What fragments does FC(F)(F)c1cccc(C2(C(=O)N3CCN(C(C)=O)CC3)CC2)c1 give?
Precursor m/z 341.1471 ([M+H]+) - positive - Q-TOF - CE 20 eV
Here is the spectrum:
(185.0578 1.000), (213.0527 0.479), (341.1482 0.241), (321.1420 0.171), (299.1377 0.068), (165.0517 0.028)
